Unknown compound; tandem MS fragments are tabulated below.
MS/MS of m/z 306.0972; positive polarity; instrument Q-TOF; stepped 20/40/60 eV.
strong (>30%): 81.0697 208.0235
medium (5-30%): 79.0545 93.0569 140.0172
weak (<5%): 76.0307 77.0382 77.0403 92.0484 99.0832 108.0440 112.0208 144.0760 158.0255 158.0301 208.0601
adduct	[M+H]+
formula	C13H17F2NO3S
groups	alcohol; aniline nitrogen; benzene ring
smiles	O=S(=O)(c1ccc(NC2CCC(O)CC2)cc1)C(F)F
